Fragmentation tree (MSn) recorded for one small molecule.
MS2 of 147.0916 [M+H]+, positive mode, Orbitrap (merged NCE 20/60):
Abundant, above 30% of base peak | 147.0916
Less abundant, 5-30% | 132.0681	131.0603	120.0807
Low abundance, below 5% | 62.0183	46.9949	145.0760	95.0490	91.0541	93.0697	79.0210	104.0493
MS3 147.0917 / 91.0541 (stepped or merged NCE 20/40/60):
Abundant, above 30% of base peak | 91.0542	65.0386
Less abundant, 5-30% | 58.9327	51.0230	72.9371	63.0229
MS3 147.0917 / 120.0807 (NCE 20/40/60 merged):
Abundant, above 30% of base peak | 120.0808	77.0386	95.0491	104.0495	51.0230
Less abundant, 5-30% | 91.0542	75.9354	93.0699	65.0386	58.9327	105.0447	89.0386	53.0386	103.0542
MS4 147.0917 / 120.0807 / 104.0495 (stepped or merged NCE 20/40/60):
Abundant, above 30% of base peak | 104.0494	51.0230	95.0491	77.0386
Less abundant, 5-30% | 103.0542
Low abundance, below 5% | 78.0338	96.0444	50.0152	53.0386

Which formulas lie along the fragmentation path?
C9H11N2+, minus C2H4N2 gives C7H7+
C9H11N2+, minus CHN gives C8H10N+, minus CH4 gives C7H6N+
Candidate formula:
C9H10N2
Please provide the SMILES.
Cc1cc2nc[nH]c2cc1C
Compound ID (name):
5,6-Dimethylbenzimidazole
